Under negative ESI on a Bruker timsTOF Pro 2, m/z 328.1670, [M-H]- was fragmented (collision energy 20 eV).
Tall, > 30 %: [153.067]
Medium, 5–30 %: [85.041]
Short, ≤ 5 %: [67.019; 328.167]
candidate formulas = C18H23N3O3 (+1.0 ppm), C13H26F3N3OS (-1.8 ppm), C15H24FN3O4 (-2.5 ppm), C14H29ClFNO4 (-8.0 ppm); 36 CHNOPSFCl formulas within 10 ppm
formula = C18H23N3O3
name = N-(2-{[(4-phenylbutan-2-yl)carbamoyl]amino}ethyl)furan-2-carboxamide
smiles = CC(CCc1ccccc1)NC(=O)NCCNC(=O)c1ccco1
